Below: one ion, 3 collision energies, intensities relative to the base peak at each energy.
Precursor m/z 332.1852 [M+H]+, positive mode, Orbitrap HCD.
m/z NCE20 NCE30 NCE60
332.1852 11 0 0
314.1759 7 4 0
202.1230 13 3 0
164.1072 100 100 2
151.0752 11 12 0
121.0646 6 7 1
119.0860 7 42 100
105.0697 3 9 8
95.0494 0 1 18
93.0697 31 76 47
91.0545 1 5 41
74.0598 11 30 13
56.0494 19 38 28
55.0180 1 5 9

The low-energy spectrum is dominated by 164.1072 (C10H14NO+), the high-energy spectrum by 119.0860 (C9H11+).
- What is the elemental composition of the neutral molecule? C19H25NO4
- Tentative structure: CCc1ccccc1CC(=O)NC1CCOC2(C1)CC(C(=O)O)C2
